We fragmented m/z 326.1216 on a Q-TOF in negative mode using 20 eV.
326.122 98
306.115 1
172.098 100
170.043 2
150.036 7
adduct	[M-H]-
neutral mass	327.1282
candidate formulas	C9H19F2N7O2S (-0.1 ppm), C16H19F2NO4 (+2.0 ppm), C12H18FN7OS (+3.4 ppm), C14H24F3NS2 (-4.1 ppm); 46 CHNOPSFCl formulas within 10 ppm
formula	C16H19F2NO4
fragments	172.098 C8H14NO3-, 150.036 C8H5FNO-
groups	carboxylic acid; amide; benzene ring; aryl fluoride
smiles	O=C(Cc1ccc(F)cc1F)NCC(C(=O)O)C1CCOCC1
